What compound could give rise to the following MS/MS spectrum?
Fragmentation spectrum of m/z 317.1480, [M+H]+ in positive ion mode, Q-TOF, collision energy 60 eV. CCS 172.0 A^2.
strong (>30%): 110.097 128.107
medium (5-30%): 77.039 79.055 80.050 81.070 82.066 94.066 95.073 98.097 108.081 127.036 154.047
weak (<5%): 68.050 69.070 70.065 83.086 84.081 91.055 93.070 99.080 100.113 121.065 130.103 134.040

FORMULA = C15H19F3N2O2
SMILES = FC(F)(F)c1ccccc1NC(=O)CN1CC(O)C(C)(C)C1
